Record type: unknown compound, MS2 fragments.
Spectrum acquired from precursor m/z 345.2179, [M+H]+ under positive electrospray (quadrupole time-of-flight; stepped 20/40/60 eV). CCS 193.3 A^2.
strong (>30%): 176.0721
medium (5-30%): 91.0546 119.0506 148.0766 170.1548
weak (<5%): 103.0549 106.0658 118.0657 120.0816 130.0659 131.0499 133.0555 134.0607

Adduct [M+H]+ -> M = 345.2179 - 1.0073 = 344.2106 Da
There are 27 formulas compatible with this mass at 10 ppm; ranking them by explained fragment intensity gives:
C20H28N2O3 +1.8 ppm, 94%
C13H28N8OS -0.2 ppm, 93%
C15H29ClN6O +4.3 ppm, 87%
C11H30FN6O3P +1.5 ppm, 77%
C15H31F3N2OS -0.9 ppm, 73%
Fragment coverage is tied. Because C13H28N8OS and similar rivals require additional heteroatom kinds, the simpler C20H28N2O3 is chosen (+1.8 ppm; RDBE 8).
So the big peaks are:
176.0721 C10H10NO2+, loss of C10H19NO
170.1548 C10H20NO+, loss of C10H9NO2
148.0766 C9H10NO+, loss of C11H19NO2
119.0506 C8H7O+, loss of C12H22N2O2
91.0546 C7H7+, loss of C13H22N2O3; benzyl/tropylium
Which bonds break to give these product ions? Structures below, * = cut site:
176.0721 *C(C)c1ccc2c(c1)NC(=O)CO2
170.1548 *NC(=O)CC1CCC(C)(C)CC1
Pretty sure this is CC(NC(=O)CC1CCC(C)(C)CC1)c1ccc2c(c1)NC(=O)CO2 - formula checks out as C20H28N2O3.
